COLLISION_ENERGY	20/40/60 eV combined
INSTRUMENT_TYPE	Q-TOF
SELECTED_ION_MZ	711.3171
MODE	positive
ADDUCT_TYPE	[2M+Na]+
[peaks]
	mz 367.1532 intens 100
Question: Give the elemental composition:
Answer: C21H20N4O
